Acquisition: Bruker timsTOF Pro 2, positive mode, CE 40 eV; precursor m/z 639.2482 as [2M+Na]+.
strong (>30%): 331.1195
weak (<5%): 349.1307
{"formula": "C16H21ClN2O2"}
